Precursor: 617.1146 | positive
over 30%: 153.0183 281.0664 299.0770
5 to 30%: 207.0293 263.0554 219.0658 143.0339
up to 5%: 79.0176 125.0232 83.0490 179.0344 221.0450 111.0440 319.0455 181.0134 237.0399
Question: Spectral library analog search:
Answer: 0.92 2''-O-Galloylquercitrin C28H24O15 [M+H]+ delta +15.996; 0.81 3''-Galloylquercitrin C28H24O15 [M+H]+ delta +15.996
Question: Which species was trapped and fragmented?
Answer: [M+H]+
Question: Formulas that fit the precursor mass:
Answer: C25H24F4N4O6S2 (0.0 ppm), C16H26F5N8O6PS2 (-0.2 ppm), C28H24O16 (+1.4 ppm), C16H25ClF4N8O9S (-2.7 ppm), C28H29N2O8PS2 (-4.8 ppm); 573 CHNOPSFCl formulas within 5 ppm
Question: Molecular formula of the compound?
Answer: C28H24O16
Question: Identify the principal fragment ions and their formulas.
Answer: 299.0770 C13H15O8+, 281.0664 C13H13O7+, 263.0554 C13H11O6+, 219.0658 C12H11O4+, 207.0293 C10H7O5+, 153.0183 C7H5O4+, 143.0339 C6H7O4+
Question: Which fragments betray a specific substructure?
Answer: 153.0183 = flavonoid A-ring RDA ion (1,3A+)
Question: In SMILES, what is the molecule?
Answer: c1(O)cc(O)c2c(=O)c(OC3OC(C)C(O)C(O)C3OC(=O)c3cc(O)c(O)c(O)c3)c(-c3cc(O)c(O)c(O)c3)oc2c1
Question: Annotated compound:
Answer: Gallomyricitrin
Question: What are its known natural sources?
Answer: Phedimus selskianus, Morella rubra
Question: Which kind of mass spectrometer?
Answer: Orbitrap ID-X
Question: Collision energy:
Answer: merged NCE 15/20/60
